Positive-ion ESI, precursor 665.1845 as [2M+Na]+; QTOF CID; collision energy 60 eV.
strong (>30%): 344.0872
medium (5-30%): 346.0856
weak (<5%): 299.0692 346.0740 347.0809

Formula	C15H19N3OS2
